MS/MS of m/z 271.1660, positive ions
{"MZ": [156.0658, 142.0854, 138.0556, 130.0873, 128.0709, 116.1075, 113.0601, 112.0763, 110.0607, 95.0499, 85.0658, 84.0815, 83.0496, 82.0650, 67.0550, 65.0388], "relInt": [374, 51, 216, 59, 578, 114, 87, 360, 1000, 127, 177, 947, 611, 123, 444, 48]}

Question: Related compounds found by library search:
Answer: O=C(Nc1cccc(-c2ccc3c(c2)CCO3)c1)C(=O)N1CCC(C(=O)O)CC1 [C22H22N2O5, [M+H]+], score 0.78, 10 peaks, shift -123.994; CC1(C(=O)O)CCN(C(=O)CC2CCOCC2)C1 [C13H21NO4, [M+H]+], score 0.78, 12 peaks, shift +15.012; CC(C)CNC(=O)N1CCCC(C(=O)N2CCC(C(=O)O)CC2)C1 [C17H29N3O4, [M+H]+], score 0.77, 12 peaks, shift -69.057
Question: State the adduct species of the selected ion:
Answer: [M+H]+
Question: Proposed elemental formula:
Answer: C13H22N2O4
Question: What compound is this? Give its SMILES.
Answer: CN(C(=O)N1CCC(C(=O)O)CC1)C1CCOCC1
Question: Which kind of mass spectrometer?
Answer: Bruker timsTOF Pro 2
Question: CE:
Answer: 40 eV
Question: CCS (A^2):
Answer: 161.3
